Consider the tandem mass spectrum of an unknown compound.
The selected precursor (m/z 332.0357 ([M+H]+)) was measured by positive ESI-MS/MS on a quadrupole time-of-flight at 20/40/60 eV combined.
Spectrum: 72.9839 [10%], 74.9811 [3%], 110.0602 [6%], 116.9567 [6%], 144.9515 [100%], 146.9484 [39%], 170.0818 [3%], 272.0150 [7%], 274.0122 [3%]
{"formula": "C13H14ClNO5S", "groups": "carboxylic acid, ester, amide, methoxy, thiophene, aryl chloride", "smiles": "COC(=O)C(NC(=O)c1ccc(Cl)s1)C1CC(C(=O)O)C1"}
